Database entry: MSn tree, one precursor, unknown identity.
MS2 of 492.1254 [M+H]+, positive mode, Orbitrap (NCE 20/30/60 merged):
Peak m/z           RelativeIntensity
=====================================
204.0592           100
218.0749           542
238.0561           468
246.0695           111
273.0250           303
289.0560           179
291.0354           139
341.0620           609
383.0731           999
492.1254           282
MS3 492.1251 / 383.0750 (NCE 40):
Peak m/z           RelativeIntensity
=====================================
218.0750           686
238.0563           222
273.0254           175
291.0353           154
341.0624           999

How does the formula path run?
C25H23ClN5O2S+, minus C6H7NO gives C19H16ClN4OS+
FORMULA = C25H22ClN5O2S
CLASS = Organoheterocyclic compounds / Thienodiazepines
SMILES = c1(C)c(C)sc2c1C(c1ccc(Cl)cc1)=NC(CC(=O)Nc1ccc(O)cc1)c1nnc(C)n1-2
NAME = birabresib
